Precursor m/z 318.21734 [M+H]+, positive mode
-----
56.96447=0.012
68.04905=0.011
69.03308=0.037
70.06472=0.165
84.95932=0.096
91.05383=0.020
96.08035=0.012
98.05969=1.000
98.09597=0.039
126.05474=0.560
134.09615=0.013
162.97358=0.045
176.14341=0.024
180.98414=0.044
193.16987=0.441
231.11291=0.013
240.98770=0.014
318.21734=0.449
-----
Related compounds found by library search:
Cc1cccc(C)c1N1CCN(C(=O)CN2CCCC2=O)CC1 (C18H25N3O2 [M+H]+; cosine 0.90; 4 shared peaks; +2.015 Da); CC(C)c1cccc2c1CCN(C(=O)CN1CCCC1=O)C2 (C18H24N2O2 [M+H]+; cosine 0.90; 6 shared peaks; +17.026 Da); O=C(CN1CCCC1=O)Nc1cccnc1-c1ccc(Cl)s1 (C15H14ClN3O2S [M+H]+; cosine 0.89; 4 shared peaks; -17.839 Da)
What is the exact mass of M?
317.2103
Molecular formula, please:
C18H27N3O2
Annotate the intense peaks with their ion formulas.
193.16987 C12H21N2+, 126.05474 C6H8NO2+, 98.09597 C6H12N+, 98.05969 C5H8NO+, 70.06472 C4H8N+
What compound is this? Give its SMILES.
O=C1CCCN1CC(=O)N1N=C2CCCCC2C12CCCCC2
MS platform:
Orbitrap ID-X
Collision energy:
stepped or merged NCE 20/30/60
